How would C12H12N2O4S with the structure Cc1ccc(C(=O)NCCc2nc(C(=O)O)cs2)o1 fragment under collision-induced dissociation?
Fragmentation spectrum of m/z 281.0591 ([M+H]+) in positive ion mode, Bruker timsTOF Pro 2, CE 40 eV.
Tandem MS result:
<mzs>181.007 156.012 138.001 126.055 112.022 110.007 109.029</mzs>
<intensities>0.04 0.06 1.00 0.03 0.02 0.10 0.16</intensities>
<annotation>"C7H5N2O2S+" "C6H6NO2S+" "C6H4NOS+" "C6H8NO2+" "C5H6NS+" "C5H4NS+" "C6H5O2+"</annotation>
